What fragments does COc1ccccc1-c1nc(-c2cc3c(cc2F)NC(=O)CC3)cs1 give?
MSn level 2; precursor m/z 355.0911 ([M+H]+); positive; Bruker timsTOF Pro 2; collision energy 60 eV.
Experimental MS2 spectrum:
{"data": [[148.056,0.35,"C9H7FN+"],[161.064,0.31],[166.022,0.43],[179.020,0.26,"C9H6FNS+"],[189.059,0.24],[192.028,0.72,"C10H7FNS+"],[193.036,1.00,"C10H8FNS+"],[221.031,0.83]]}
CCS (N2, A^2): 180.3
